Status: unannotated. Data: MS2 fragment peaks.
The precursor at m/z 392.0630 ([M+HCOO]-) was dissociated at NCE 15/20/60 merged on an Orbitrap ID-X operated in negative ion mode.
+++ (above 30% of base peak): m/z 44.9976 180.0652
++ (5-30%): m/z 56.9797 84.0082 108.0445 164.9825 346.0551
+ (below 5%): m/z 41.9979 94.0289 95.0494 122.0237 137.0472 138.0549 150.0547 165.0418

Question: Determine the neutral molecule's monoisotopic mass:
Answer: 347.0650
Question: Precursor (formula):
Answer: C18H18NO5S2-
Question: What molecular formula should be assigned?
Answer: C17H17NO3S2
Question: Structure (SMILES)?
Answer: c1(C)oc(C)cc1C(=O)NCC(O)c1ccc(-c2cccs2)s1
Question: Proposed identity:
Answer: N-(2-{[2,2'-bithiophene]-5-yl}-2-hydroxyethyl)-2,5-dimethylfuran-3-carboxamide
